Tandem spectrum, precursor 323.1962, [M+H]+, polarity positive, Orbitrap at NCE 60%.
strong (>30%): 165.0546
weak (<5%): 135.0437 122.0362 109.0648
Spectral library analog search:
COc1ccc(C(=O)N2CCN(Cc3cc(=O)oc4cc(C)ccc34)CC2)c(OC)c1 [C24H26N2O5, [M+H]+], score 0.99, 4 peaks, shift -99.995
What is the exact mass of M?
322.1893
Provide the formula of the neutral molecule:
C17H26N2O4
Note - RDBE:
6
What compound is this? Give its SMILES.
COCCN1CCC(NC(=O)c2ccc(OC)cc2OC)CC1
